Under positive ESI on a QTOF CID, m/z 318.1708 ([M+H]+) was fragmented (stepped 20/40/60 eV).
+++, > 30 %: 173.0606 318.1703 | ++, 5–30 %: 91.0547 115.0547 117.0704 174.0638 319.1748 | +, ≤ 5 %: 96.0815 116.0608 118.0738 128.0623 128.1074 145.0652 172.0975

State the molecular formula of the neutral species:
C18H23NO4
Structure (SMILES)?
COCC1(CO)CCN(C(=O)c2oc3c(C)cccc3c2C)C1
